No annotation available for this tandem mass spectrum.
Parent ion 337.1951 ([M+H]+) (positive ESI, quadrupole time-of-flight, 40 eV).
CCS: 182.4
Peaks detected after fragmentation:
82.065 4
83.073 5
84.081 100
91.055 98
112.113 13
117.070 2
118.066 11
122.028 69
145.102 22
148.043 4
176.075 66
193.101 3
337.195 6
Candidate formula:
C18H28N2O2S
Identify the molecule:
1-(ethanesulfonyl)-N-(3-phenylcyclopentyl)piperidin-4-amine
SMILES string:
CCS(=O)(=O)N1CCC(NC2CCC(c3ccccc3)C2)CC1
